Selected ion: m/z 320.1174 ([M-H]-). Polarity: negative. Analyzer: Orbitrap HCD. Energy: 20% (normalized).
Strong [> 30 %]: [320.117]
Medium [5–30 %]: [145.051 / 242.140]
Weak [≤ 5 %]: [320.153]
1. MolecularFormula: C14H19N5O2S
2. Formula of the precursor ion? C14H18N5O2S-
3. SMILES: CS(=O)(=O)N1CCC(CNc2ncnc3cnccc23)CC1
